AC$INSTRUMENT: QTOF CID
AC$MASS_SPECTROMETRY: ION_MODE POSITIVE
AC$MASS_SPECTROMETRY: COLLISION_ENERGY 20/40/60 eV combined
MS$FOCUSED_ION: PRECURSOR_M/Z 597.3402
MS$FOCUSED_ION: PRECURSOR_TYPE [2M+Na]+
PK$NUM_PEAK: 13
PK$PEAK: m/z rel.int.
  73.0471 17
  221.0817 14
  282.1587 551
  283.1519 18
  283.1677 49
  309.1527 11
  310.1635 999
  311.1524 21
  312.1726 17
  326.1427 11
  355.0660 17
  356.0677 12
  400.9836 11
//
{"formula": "C15H21N5O", "rdbe": "8", "smiles": "CCc1ccc(NC(=O)Cn2nnnc2C(C)(C)C)cc1"}
